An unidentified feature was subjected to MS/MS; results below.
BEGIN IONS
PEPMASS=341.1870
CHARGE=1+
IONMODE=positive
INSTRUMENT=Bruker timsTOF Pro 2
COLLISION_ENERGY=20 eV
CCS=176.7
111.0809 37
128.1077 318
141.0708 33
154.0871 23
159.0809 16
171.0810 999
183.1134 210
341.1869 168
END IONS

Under [M+H]+, neutral M equals 341.1870 - 1.0073 = 340.1797 Da.
Mass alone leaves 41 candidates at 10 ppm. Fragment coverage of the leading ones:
C20H24N2O3 +3.0 ppm, 100%
C10H22F2N8O3 +4.2 ppm, 100%
C14H25N6O2P +6.1 ppm, 100%
Candidate C20H24N2O3 preferred (+3.0 ppm, RDBE 10); candidates such as C10H22F2N8O3 achieve the same coverage only with more heteroatom kinds.
Subformula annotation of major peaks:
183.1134 C9H15N2O2+, loss of C11H10O
171.0810 C12H11O+, loss of C8H14N2O2
141.0708 C11H9+, loss of C9H16N2O3
128.1077 C7H14NO+, loss of C13H11NO2
111.0809 C7H11O+, loss of C13H14N2O2
Structural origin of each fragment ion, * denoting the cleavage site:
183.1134 *CNC(=O)NC1CC2OCCCC12
171.0810 *Cc1c(OC)ccc2ccccc12
141.0708 *Cc1c(*)ccc2ccccc12
128.1077 *NC1CC2OCCCC12
Output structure COc1ccc2ccccc2c1CNC(=O)NC1CC2OCCCC12, formula C20H24N2O3.
